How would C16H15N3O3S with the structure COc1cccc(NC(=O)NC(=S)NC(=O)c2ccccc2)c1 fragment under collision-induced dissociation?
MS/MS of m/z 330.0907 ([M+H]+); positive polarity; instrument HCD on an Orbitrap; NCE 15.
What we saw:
strong (>30%): 105.033 [C7H5O+] 181.043 [C8H9N2OS+]
medium (5-30%): 122.060 [C7H8NO+] 124.076 [C7H10NO+]
weak (<5%): 330.090 [C16H16N3O3S+]
